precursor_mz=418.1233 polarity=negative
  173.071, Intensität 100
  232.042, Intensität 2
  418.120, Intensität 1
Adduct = [M-H]-
Formula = C23H21N3O3S
Precursor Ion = C23H20N3O3S-
Smiles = O=C(Cc1c[nH]c2ccccc12)NCC(c1cccnc1)S(=O)(=O)c1ccccc1
Instrument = Orbitrap ID-X
Collision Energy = NCE 15
